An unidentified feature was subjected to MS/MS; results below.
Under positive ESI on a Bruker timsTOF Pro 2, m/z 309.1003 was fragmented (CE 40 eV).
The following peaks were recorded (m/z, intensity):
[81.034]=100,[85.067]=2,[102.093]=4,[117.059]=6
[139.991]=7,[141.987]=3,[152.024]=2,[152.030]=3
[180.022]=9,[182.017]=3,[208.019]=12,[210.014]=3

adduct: [M+H]+
formula: C15H17ClN2O3
smiles: O=C(c1cc(Cl)c[nH]1)N(Cc1ccco1)CC1CCCO1
